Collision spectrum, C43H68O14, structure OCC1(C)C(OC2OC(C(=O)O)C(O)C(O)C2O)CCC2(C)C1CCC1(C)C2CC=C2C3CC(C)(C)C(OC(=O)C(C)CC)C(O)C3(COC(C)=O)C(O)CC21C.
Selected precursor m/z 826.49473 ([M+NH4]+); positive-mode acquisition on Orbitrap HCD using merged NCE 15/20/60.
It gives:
major (> 30 %)	91.05400 95.08518 105.06959 107.08524 119.08534 133.10101 145.10124 157.10068 159.11678 169.10138 197.13246 211.14818 229.15891 417.31636 435.32603 611.35667
